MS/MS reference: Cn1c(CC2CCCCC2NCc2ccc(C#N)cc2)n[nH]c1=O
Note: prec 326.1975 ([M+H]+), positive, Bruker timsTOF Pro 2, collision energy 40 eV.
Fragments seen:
#|mass|Relative (%)
1|79.055|12
2|81.071|82
3|112.051|86
4|114.067|33
5|116.050|32
6|126.067|10
7|194.129|100
8|213.139|3
Ion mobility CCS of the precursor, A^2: 186.0
